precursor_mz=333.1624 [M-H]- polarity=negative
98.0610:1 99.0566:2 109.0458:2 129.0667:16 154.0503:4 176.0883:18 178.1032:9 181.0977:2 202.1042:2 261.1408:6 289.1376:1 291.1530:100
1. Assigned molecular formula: C18H23FN2O3
2. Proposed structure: CC(=O)N1CCOCC1C(=O)NC1CCCC1c1ccc(F)cc1
3. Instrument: Bruker timsTOF Pro 2
4. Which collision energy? 40 eV
5. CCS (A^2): 174.0
